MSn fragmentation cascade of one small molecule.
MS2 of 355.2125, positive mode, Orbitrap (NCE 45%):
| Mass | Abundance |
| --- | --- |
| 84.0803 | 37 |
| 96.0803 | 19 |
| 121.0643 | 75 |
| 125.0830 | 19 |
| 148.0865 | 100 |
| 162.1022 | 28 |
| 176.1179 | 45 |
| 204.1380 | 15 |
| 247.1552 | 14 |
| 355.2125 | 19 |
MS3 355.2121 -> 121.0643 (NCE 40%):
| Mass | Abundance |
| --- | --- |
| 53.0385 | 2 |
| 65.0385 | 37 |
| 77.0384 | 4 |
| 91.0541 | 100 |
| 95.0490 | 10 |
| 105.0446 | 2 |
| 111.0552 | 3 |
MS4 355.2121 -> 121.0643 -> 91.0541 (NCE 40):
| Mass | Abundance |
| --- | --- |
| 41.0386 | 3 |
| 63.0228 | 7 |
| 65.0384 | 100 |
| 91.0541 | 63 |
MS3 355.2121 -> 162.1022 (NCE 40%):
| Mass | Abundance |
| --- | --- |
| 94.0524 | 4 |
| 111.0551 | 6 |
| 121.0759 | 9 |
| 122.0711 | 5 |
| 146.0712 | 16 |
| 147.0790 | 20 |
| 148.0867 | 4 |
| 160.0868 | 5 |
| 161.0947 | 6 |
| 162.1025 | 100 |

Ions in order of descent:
C20H27N4O2+ -(C12H18N4O)-> C8H9O+ -(CH2O)-> C7H7+
C20H27N4O2+ -(C11H15NO2)-> C9H12N3+
Q: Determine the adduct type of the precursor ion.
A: [M+H]+
Q: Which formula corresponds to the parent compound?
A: C20H26N4O2
Q: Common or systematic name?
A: 1-{3-[methyl(5-methylpyrimidin-2-yl)amino]piperidin-1-yl}-2-(2-methylphenoxy)ethan-1-one
Q: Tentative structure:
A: Cc1cnc(N(C)C2CCCN(C(=O)COc3ccccc3C)C2)nc1
